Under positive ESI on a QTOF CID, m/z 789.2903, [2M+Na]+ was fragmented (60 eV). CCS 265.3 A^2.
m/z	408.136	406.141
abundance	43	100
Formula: C20H22ClN5O
